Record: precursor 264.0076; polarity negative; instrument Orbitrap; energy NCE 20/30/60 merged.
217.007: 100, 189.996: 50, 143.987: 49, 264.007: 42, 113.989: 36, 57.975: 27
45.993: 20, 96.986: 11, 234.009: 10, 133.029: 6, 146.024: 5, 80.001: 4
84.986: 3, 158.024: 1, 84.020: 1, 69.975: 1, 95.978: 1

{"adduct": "[M-H]-", "candidate_formulas": "C12H8ClNO4 (+2.6 ppm), C10H7N3O4S (-3.2 ppm), C16H2F3N (+3.6 ppm), C9H10F2NO2PS (+4.1 ppm); 19 CHNOPSFCl formulas within 5 ppm", "formula": "C10H7N3O4S", "smiles": "O=C(Nc1ncc([N+](=O)[O-])s1)c1ccccc1O", "name": "Tizoxanide"}
